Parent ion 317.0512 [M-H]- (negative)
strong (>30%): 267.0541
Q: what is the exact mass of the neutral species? 318.0583
Empirical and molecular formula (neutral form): C13H13ClF2N2O3
Any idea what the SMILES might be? O=C1CCC(NC(=O)c2cc(Cl)ccc2OC(F)F)CN1
Identified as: 5-chloro-2-(difluoromethoxy)-N-(6-oxopiperidin-3-yl)benzamide
MS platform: Bruker timsTOF Pro 2
Collision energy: 20 eV
Collision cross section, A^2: 167.4
